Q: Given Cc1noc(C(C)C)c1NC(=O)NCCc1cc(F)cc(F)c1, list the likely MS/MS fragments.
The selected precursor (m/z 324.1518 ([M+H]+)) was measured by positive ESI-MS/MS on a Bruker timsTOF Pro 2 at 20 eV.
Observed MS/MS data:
96.0815	2 C6H10N+
100.0762	12
113.1079	4 C6H13N2+
114.0917	24
124.0761	93 C7H10NO+
141.0514	3 C8H7F2+
141.1026	100 C7H13N2O+
158.0776	4 C8H10F2N+
167.0822	2 C8H11N2O2+
254.1103	10 C12H14F2N3O+
324.1524	4 C16H20F2N3O2+
